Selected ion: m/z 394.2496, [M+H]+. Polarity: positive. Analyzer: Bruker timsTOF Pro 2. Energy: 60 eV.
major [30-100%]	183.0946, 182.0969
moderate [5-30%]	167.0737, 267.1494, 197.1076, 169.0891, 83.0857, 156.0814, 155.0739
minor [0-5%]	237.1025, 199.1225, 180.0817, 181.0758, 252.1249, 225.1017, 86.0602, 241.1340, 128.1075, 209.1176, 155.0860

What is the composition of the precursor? C24H32N3O2+. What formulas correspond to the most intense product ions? 267.1494 C17H19N2O+, 182.0969 C13H12N+, 167.0737 C12H9N+. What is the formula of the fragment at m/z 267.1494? C17H19N2O+. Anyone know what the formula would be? C24H31N3O2. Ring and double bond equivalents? 11. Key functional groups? amide, benzene ring, pyridine. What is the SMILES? CC(CC(=O)NC(C)c1ccc(-c2ccncc2)cc1)NC(=O)C1CCCCC1.
